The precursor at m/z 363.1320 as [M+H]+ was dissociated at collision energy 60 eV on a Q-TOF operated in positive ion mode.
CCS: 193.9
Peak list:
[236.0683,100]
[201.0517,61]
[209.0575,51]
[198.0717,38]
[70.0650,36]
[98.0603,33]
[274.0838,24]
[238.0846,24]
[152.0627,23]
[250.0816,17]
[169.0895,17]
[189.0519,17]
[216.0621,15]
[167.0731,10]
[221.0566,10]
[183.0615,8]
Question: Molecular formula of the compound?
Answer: C19H17F3N2O2
Question: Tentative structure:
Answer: O=C1CCC(C(=O)Nc2ccc(-c3ccccc3)c(C(F)(F)F)c2)CN1
Question: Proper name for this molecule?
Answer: 6-oxo-N-[2-(trifluoromethyl)-[1,1'-biphenyl]-4-yl]piperidine-3-carboxamide
